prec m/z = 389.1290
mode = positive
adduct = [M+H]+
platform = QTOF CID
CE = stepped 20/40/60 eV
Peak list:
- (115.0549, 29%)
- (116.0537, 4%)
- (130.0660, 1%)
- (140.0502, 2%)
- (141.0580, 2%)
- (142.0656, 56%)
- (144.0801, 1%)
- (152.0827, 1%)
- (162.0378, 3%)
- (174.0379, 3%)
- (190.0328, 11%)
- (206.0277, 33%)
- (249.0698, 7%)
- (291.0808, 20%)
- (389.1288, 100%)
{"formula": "C18H20N4O4S", "smiles": "c12cccc(S(=O)(=O)N3CCOC(c4nnc(CC)o4)C3)c1ncc(C)c2", "name": "8-{[2-(5-ethyl-1,3,4-oxadiazol-2-yl)morpholin-4-yl]sulfonyl}-3-methylquinoline"}
